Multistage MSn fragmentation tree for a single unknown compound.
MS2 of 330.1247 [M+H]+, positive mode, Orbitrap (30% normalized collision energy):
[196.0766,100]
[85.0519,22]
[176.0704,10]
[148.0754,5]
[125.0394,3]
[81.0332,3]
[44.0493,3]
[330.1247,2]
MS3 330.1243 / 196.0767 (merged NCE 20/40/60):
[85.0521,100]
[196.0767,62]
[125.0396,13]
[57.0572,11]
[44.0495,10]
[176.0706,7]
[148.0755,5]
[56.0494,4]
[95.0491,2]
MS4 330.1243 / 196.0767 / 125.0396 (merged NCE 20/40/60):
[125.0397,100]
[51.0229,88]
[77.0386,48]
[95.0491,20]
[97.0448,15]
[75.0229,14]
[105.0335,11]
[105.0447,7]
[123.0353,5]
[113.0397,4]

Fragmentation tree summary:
C17H17FN3O3+, minus C7H6N2O gives C10H11FNO2+, minus C3H5NO gives C7H6FO+
- Predicted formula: C17H16FN3O3
- SMILES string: O=C(COc1ccccc1F)NCCn1cc(-c2ccoc2)cn1
